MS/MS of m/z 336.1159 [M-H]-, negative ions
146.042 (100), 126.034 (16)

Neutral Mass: 337.1227
Formula: C19H16FN3O2
Fragments: 146.042 C9H5FN-, 126.034 C9H4N-
Smiles: CN(C)C(=O)c1cccc(NC(=O)c2cnc3ccc(F)cc3c2)c1
Instrument: Bruker timsTOF Pro 2
Collision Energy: 60 eV
Ccs: 185.1
